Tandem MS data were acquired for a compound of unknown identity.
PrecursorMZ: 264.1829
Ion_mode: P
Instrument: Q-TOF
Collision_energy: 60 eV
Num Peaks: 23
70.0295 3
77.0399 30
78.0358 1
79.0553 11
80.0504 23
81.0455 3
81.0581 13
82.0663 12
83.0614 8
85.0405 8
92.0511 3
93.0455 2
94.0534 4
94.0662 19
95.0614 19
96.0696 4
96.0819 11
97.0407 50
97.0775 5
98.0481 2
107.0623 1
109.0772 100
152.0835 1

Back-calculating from [M+H]+, 264.1829 - 1.0073 yields a neutral mass of 263.1756 Da.
Formula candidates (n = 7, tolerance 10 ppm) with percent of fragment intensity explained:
C10H22FN5O2 -0.5 ppm, 100%
C11H26N3O2P -2.4 ppm, 72%
C12H26ClN3O -3.1 ppm, 1%
C13H21N5O +3.9 ppm, 100%
C10H25N5OS -9.0 ppm, 21%
Equal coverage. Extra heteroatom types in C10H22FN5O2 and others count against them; C13H21N5O stands (+3.9 ppm, RDBE 6).
Product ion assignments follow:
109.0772 C6H9N2+, loss of C7H13N3O
97.0407 C4H5N2O+, loss of C9H17N3
95.0614 C5H7N2+, loss of C8H15N3O
94.0662 C6H8N+, loss of C7H14N4O
81.0581 C5H7N+, loss of C8H15N4O
80.0504 C5H6N+, loss of C8H16N4O
77.0399 C6H5+, loss of C7H17N5O
The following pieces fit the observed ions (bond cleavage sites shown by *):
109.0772 *CCc1ccnn1C
95.0614 *Cc1ccnn1C
94.0662 *N1CC2CCC2(*)C1
This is rac-(1R,5S)-1-amino-N-[2-(1-methyl-1H-pyrazol-5-yl)ethyl]-3-azabicyclo[3.2.0]heptane-3-carboxamide (C13H21N5O): Cn1nccc1CCNC(=O)N1CC2CCC2(N)C1
